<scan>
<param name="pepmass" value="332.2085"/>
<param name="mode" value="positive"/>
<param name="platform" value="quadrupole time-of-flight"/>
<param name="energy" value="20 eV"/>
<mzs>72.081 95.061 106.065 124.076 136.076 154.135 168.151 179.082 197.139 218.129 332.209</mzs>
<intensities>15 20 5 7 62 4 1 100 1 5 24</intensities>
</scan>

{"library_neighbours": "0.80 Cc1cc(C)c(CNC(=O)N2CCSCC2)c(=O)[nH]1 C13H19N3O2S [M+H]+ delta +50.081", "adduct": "[M+H]+", "formula": "C17H25N5O2", "smiles": "CCCN(Cc1cnn(C)c1)C(=O)NCc1ccc(C)nc1OC", "name": "1-[(2-methoxy-6-methylpyridin-3-yl)methyl]-3-[(1-methyl-1H-pyrazol-4-yl)methyl]-3-propylurea"}
